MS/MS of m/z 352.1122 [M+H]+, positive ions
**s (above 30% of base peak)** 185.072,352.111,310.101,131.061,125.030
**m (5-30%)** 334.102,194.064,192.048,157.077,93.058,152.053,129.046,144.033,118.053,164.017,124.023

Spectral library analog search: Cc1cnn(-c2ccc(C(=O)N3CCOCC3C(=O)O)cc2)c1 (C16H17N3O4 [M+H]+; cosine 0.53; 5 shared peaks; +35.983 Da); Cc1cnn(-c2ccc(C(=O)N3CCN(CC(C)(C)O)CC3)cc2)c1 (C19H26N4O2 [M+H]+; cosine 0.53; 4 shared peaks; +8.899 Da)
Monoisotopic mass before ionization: 351.1041
Elemental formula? C19H17N3O2S
Which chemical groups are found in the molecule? amide, lactam, nitrile, thioether, benzene ring
Canonical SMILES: CC(=O)Nc1ccc(SC2CCN(c3ccc(C#N)cc3)C2=O)cc1
Instrument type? Bruker timsTOF Pro 2
Collision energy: 20/40/60 eV combined
CCS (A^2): 192.0
